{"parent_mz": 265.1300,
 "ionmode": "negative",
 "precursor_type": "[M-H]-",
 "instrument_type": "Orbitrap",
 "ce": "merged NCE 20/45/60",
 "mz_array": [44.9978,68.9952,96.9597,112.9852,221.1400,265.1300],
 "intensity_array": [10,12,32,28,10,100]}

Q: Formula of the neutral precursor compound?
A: C12H18N4O3
Q: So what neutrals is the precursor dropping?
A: CO2 (carbon dioxide) to 221.1400
Q: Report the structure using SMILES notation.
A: OC(=O)C(C)N1CCN(c2nccc(OC)n2)CC1
